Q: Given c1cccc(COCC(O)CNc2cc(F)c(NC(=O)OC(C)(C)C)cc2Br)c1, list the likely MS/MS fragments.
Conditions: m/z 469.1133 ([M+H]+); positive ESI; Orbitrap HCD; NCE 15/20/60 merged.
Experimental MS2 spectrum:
m/z: 91.054 Int.: 100.0 C7H7+
m/z: 334.132 Int.: 74.1 C17H19FN2O4+
m/z: 273.104 Int.: 29.6
m/z: 413.051 Int.: 24.5 C17H19BrFN2O4+
m/z: 260.967 Int.: 23.0 C8H7BrFN2O2+
m/z: 229.114 Int.: 22.6
m/z: 469.112 Int.: 11.9 C21H27BrFN2O4+
m/z: 390.195 Int.: 9.2 C21H27FN2O4+
m/z: 321.995 Int.: 7.9 C10H12BrFN2O4+
m/z: 216.977 Int.: 5.2 C7H7BrFN2+
m/z: 65.038 Int.: 4.2
m/z: 212.087 Int.: 3.3
